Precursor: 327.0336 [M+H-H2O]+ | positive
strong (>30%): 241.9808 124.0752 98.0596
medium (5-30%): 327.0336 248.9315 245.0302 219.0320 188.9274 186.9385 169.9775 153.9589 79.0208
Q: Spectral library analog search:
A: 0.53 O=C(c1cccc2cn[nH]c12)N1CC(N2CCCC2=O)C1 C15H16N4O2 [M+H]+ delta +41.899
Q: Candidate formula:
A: C13H17BrN2O4
Q: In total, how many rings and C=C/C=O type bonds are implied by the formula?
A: 6
Q: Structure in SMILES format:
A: o1c(C(=O)NCC(O)CN2CCCC2=O)cc(C)c1Br
Q: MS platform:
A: Orbitrap ID-X
Q: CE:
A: NCE 20%
